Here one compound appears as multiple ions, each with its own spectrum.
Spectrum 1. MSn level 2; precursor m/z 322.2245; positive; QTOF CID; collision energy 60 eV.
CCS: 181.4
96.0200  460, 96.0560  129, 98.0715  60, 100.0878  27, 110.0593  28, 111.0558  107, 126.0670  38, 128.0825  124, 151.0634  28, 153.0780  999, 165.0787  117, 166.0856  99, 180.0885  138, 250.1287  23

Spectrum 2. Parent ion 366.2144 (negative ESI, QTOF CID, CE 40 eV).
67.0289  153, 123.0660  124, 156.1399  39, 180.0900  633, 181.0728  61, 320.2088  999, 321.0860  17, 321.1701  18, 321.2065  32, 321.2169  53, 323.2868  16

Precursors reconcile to 321.2172 from 322.2245 as [M+H]+, 321.2162 from 366.2144 as [M+HCOO]-.
- Provide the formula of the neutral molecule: C16H27N5O2
- Top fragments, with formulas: from the [M+H]+ precursor, 180.0885 C7H10N5O+, 165.0787 C7H9N4O+, 153.0780 C6H9N4O+, 96.0560 C4H6N3+, 96.0200 C3H2N3O+
- Which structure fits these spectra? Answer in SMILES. CCCCC(CC)CC(=O)NCc1nnc2n1CCN(C)C2=O
